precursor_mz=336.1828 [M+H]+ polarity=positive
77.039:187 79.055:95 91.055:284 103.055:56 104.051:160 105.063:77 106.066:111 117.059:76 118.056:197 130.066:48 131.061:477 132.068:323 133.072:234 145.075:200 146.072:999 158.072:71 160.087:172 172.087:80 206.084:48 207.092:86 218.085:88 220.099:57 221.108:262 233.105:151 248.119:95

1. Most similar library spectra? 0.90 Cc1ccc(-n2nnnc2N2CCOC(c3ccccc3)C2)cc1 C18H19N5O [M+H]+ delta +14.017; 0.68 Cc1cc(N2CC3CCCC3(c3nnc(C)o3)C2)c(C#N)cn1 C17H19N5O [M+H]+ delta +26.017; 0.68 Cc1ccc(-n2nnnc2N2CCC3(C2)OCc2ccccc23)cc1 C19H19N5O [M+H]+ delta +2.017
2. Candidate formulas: C16H30FNOS2 (+0.7 ppm), C19H21N5O (+2.7 ppm), C11H25N7O3S (+4.7 ppm), C16H25N5OS (-7.3 ppm); 26 CHNOPSFCl formulas within 10 ppm
3. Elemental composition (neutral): C19H21N5O
4. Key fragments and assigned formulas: 130.066 C9H8N+, 117.059 C8H7N+, 106.066 C7H8N+, 104.051 C7H6N+, 103.055 C8H7+, 91.055 C7H7+, 79.055 C6H7+, 77.039 C6H5+
5. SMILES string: Cc1ccc(-n2nnnc2N2CCCOC(c3ccccc3)C2)cc1
6. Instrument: Bruker timsTOF Pro 2
7. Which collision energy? 60 eV
